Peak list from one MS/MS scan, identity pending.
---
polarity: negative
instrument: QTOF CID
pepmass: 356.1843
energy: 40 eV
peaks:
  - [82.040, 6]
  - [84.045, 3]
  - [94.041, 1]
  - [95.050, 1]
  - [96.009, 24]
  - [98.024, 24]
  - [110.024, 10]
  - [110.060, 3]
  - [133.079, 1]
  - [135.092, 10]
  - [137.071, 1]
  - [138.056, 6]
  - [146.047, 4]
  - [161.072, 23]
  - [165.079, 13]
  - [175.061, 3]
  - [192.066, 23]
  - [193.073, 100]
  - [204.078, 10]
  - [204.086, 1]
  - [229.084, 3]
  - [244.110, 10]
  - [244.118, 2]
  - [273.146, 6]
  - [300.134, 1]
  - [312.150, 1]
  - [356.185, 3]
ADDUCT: [M-H]-
FORMULA: C17H23N7O2
SMILES: Cc1c(C2C(C(=O)NCc3cnnn3C)CC(=O)N2C2CC2)cnn1C
